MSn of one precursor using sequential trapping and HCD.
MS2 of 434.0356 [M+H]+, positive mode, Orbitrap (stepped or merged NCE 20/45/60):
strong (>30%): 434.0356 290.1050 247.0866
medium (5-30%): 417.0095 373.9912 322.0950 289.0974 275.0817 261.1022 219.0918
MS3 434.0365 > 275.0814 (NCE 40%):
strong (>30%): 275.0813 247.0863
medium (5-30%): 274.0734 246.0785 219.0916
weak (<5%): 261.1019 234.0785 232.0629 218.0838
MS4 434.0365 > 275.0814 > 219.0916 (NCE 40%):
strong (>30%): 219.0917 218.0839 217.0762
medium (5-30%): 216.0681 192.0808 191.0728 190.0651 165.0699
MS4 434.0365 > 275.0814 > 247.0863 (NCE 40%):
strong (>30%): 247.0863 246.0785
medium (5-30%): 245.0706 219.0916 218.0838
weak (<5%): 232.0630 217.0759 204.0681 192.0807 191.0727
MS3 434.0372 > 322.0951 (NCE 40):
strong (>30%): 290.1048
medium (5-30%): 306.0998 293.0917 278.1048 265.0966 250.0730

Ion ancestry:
C18H17IN3O2+ -(CH6IN)-> C17H11N2O2+ -(C2O2)-> C15H11N2+
C18H17IN3O2+ -(CH6IN)-> C17H11N2O2+ -(CO)-> C16H11N2O+
Formula	C18H16IN3O2
Smiles	COc1cccc(Nc2c(C(N)=O)cnc3c(C)cc(I)cc23)c1
